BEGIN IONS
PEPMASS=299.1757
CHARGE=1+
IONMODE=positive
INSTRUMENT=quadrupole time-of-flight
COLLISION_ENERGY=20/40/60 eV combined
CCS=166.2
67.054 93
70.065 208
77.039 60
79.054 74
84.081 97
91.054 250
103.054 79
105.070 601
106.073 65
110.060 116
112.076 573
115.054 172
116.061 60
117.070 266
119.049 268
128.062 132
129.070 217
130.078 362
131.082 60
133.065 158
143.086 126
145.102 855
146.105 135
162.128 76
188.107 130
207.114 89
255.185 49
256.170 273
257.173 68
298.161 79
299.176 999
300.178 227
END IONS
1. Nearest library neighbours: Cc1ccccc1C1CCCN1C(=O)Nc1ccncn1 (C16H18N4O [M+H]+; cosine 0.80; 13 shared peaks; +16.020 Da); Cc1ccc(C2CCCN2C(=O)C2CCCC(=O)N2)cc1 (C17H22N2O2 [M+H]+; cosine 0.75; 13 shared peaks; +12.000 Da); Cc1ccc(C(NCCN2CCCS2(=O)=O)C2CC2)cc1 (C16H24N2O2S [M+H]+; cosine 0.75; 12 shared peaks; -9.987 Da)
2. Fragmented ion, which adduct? [M+H]+
3. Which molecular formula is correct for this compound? C18H22N2O2
4. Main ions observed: 129.070 C10H9+, 112.076 C6H10NO+, 91.054 C7H7+
5. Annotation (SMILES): CC(=O)NCCC(=O)NC(C)Cc1ccc2ccccc2c1
